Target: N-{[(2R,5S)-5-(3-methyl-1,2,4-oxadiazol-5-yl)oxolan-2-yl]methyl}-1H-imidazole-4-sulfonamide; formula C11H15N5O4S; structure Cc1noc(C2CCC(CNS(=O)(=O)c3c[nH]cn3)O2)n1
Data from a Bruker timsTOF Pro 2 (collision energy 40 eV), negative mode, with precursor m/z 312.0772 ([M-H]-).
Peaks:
66.023 11 / 67.030 31 / 77.966 24 / 81.034 4 / 82.017 74 / 120.057 15 / 129.985 100 / 146.003 54 /
160.020 4 / 172.018 69 / 176.083 4 / 184.019 11 / 186.034 14 / 200.049 4 / 228.046 18 / 312.076 7
